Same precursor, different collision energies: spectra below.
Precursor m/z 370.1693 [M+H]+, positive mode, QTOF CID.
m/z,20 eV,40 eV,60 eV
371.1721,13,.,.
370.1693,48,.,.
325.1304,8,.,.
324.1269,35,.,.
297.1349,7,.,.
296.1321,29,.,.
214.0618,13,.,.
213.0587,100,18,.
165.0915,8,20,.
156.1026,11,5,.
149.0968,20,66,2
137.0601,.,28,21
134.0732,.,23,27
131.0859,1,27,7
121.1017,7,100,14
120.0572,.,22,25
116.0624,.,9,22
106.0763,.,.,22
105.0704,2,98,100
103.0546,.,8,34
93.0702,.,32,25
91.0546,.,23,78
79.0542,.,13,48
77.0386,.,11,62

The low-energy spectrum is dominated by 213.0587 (C10H13O3S+), the high-energy spectrum by 105.0704 (C8H9+).
- Assign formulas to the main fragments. 324.1269 C16H22NO4S+; 296.1321 C15H22NO3S+; 213.0587 C10H13O3S+; 156.1026 C8H14NO2+; 149.0968 C10H13O+; 137.0601 C8H9O2+; 134.0732 C9H10O+; 131.0859 C10H11+
- What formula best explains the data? C18H27NO5S
- What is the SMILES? CCOC(=O)C1CCN(S(=O)(=O)c2ccc(OCC)c(C)c2C)CC1
